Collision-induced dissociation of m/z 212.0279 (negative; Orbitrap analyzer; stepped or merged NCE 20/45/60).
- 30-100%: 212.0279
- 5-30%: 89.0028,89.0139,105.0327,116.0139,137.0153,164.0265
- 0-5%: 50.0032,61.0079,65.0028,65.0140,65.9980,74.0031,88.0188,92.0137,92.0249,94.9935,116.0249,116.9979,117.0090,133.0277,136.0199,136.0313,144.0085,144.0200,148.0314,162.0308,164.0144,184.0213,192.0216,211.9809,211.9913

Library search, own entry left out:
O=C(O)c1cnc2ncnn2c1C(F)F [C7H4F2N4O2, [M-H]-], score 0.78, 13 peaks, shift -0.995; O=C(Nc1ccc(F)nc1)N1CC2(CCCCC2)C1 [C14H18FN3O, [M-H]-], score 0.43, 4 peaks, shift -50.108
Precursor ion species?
[M-H]-
What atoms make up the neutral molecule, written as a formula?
C8H5F2N3O2
Which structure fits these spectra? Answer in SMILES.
O=C(O)c1cnc2ccnn2c1C(F)F
Common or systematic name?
7-(difluoromethyl)pyrazolo[1,5-a]pyrimidine-6-carboxylic acid
